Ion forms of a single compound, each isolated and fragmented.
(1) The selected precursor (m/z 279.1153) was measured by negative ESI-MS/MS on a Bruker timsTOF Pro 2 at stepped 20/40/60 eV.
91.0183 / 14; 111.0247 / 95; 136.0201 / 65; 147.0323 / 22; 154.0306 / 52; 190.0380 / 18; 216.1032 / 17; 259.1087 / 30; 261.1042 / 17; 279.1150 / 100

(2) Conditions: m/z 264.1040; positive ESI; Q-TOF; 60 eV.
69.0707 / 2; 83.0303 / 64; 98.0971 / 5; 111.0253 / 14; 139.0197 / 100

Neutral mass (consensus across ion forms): 280.1226 from 279.1153 as [M-H]-; 280.1233 from 264.1040 as [M+H-NH3]+
1. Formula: C14H17FN2O3
2. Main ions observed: from the [M+H-NH3]+ precursor, 139.0197 C7H4FO2+; 111.0253 C6H4FO+; 98.0971 C6H12N+; 83.0303 C5H4F+
3. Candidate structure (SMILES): NC(=O)CN(C(=O)c1c(O)cccc1F)C1CCCC1
